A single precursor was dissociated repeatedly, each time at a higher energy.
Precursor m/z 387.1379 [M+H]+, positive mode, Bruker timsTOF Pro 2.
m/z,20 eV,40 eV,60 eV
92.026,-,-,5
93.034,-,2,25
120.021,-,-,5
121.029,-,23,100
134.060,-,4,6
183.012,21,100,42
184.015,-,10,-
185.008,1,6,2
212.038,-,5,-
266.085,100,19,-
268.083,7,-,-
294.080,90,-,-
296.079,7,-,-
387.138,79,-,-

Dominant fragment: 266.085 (C13H16NO3S+) at low energy, 121.029 (C7H5O2+) at high energy.
Give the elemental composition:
C20H22N2O4S
Candidate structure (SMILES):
CS(=O)(=O)c1ccc(C(=O)N2CCCC(C(=O)Nc3ccccc3)C2)cc1
